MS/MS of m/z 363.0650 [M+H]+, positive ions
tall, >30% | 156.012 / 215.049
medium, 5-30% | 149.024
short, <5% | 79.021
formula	C16H14N2O6S
class	Benzenoids > Benzene and substituted derivatives > Anilides
smiles	CC(=O)NS(=O)(=O)c1ccc(NC(=O)c2ccccc2C(=O)O)cc1
name	Phthalylsulfacetamide
instrument	Orbitrap ID-X
collision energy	NCE 15%
